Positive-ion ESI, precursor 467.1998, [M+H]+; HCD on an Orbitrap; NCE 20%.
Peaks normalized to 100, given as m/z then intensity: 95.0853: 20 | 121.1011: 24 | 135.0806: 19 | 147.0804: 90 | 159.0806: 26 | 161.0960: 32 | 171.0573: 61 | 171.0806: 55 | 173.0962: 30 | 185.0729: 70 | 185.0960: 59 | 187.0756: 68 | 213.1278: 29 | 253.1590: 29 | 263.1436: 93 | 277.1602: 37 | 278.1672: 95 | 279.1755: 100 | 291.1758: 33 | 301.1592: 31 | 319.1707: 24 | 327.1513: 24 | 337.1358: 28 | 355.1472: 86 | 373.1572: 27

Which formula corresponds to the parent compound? C25H32ClFO5. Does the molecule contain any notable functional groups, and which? ester, ketone, alcohol, steroid-type tetracycle. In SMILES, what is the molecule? CCC(=O)OC1(C(=O)CCl)C(C)CC2C3CCC4=CC(=O)C=CC4(C)C3(F)C(O)CC21C. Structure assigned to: Clobetasol propionate.
